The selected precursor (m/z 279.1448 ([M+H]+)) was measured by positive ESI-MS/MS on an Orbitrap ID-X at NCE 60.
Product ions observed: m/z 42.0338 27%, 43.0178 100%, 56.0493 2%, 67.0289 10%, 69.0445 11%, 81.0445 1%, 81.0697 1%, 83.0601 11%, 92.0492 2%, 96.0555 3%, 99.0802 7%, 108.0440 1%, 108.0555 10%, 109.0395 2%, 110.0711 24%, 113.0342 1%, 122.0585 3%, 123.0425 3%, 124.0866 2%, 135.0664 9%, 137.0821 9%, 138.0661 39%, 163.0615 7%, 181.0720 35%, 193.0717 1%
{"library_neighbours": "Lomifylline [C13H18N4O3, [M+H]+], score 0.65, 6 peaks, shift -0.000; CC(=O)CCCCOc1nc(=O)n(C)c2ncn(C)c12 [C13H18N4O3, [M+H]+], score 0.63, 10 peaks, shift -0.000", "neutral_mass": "278.1379", "candidate_formulas": "C13H26O2S2 (+0.4 ppm), C11H20F2N4S (-0.5 ppm), C13H18N4O3 (-1.3 ppm); 6 CHNOPSFCl formulas within 5 ppm", "formula": "C13H18N4O3", "smiles": "CC(=O)CCCCn1c(=O)c2c(ncn2C)n(C)c1=O", "name": "pentoxifylline"}
